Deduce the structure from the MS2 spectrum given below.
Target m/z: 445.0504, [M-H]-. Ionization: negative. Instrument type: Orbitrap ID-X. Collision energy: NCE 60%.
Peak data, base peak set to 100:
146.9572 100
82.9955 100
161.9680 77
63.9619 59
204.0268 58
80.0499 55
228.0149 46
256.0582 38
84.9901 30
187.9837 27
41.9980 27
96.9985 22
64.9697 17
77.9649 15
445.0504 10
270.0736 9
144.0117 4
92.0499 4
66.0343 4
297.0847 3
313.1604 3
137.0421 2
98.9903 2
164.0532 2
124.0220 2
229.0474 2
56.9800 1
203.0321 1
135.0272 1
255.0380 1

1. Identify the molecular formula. C18H17F3N2O4S2
2. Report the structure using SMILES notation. C12CC(CC1NS(=O)(=O)c1cccs1)N(C(=O)c1ccc(OC(F)(F)F)cc1)C2
